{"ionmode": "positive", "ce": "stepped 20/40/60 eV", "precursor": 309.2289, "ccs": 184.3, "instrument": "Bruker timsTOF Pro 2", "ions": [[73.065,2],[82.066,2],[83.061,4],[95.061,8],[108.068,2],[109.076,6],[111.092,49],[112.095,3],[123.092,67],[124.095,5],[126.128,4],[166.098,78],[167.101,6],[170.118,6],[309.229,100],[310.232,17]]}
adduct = [M+H]+
neutral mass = 308.2212
fragments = 166.098 C8H12N3O+, 123.092 C7H11N2+, 111.092 C6H11N2+
formula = C16H28N4O2
rdbe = 5
smiles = CCc1nn(C)cc1CNC(=O)N1CC(C)(C)OC(C)(C)C1
